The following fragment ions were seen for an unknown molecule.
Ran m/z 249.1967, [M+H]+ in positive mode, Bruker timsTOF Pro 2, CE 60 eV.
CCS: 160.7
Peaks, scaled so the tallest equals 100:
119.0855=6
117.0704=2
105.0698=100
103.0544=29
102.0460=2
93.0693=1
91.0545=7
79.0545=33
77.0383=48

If [M+H]+ is correct, the neutral compound is 249.1967 - 1.0073 = 248.1894 Da.
How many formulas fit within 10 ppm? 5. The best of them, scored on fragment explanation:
C15H24N2O +2.3 ppm, 100%
C12H25FN2O2 -2.3 ppm, 0%
C13H29O2P -4.4 ppm, 0%
C14H29ClO -5.1 ppm, 0%
C8H21FN8 +8.5 ppm, 4%
Fragment-based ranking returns C15H24N2O; error = +2.3 ppm, RDBE = 5.
Sub-formulas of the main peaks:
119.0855 C9H11+, loss of C6H14N2O
91.0545 C7H7+, loss of C8H18N2O
79.0545 C6H7+, loss of C9H18N2O
77.0383 C6H5+, loss of C9H20N2O; phenyl
Fragments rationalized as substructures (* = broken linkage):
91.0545 *c1ccccc1C
79.0545 *c1ccccc1*
77.0383 *c1ccccc1*
Match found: C15H24N2O / NC(C)(C)C(=O)NCC(C)(C)c1ccccc1C
